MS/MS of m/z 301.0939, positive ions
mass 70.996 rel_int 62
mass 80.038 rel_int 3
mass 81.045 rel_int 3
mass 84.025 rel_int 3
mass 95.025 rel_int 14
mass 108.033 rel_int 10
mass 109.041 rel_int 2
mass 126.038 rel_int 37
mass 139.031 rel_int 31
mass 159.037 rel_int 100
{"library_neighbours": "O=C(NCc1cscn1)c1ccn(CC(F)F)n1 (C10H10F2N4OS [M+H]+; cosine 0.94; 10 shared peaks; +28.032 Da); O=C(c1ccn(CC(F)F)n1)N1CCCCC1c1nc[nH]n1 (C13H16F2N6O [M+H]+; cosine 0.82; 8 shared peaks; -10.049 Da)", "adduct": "[M+H]+", "candidate_formulas": "C14H12N4O4 (+2.6 ppm), C12H14F2N4OS (+3.3 ppm), C9H13ClN8O2 (+5.4 ppm), C8H21N4O2PS2 (+7.6 ppm); 48 CHNOPSFCl formulas within 10 ppm", "formula": "C12H14F2N4OS", "rdbe": "7", "smiles": "C(C)c1nc(CNC(=O)c2ccn(CC(F)F)n2)cs1", "instrument": "Bruker timsTOF Pro 2", "collision_energy": "60 eV", "ccs": "167.5"}
